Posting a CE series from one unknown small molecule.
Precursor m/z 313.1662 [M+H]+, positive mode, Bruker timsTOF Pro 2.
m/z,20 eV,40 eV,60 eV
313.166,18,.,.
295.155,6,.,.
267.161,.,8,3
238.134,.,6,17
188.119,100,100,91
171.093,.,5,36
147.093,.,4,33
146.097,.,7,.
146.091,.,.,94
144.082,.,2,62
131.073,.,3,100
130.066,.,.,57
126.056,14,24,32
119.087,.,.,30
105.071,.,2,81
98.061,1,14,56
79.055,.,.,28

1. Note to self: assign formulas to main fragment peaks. 238.134 C15H16N3+, 188.119 C11H14N3+, 171.093 C11H11N2+, 126.056 C6H8NO2+, 105.071 C8H9+, 98.061 C5H8NO+
2. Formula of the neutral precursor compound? C17H20N4O2
3. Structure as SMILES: Cc1cc(C)cc(-c2cc(NC(=O)C3CCNC(=O)C3)[nH]n2)c1
